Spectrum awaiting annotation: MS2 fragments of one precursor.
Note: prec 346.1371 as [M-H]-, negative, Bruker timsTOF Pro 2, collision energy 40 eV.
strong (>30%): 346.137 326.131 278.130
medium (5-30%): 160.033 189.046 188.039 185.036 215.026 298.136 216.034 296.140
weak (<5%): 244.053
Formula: C18H19F2N3O2. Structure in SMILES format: O=C(c1c[nH]nc1-c1cccc(OC(F)F)c1)N1CCCC2(CC2)C1.
